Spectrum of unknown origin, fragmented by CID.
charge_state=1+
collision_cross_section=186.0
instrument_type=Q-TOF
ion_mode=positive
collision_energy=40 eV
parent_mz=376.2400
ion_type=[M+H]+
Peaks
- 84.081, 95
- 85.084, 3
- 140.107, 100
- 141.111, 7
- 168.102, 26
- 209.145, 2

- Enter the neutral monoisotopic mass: 375.2322
- Looking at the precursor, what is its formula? C21H31FN3O2+
- What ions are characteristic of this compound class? 84.081 = tetrahydropyridinium (piperidine type)
- Best-fit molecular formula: C21H30FN3O2
- Degrees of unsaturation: 8
- What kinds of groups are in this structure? amide, tertiary amine, benzene ring, piperidine, aryl fluoride
- What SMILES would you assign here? CCC(=O)N1CCCCC1C(=O)N1CCCN(Cc2ccc(F)cc2)CC1
